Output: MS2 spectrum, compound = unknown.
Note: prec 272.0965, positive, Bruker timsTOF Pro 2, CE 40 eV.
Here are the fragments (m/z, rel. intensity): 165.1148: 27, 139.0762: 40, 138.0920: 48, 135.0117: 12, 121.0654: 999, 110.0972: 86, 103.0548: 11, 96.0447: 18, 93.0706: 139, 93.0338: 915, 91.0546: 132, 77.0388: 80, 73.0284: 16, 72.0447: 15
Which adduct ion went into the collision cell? [M+H-H2O]+
Which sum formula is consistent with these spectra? C12H19NO5S
So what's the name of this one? rac-(1R,2S,3R,4S)-3-(2-methanesulfonylpropanamido)bicyclo[2.2.1]heptane-2-carboxylic acid
Enter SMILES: CC(C(=O)NC1C2CCC(C2)C1C(=O)O)S(C)(=O)=O
